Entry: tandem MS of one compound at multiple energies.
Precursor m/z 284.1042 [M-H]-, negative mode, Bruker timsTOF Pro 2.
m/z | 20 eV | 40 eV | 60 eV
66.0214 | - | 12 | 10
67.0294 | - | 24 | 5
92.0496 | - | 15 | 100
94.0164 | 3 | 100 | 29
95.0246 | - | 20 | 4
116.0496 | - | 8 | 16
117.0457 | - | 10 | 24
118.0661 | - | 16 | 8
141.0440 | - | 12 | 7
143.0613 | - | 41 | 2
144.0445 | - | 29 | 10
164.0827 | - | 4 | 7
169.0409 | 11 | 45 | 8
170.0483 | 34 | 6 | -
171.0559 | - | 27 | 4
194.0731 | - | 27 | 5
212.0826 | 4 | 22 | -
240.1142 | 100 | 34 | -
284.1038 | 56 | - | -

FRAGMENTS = 240.1142 C14H14N3O-; 212.0826 C12H10N3O-; 194.0731 C12H8N3-; 171.0559 C10H7N2O-; 170.0483 C10H6N2O-; 169.0409 C10H5N2O-; 143.0613 C9H7N2-; 141.0440 C9H5N2-
FORMULA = C15H15N3O3
SMILES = O=C(O)C1CCCN1C(=O)c1cncn1-c1ccccc1
